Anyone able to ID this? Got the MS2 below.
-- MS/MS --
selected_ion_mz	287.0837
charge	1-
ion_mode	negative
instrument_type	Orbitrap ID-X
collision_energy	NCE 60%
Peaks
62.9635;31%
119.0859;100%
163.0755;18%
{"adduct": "[M-H]-", "neutral_mass": "288.0915", "fragments": "62.9635 O2P-", "formula": "C16H17O3P", "groups": "benzene ring", "smiles": "Cc1cc(C)c(C(=O)P(=O)(O)c2ccccc2)c(C)c1"}
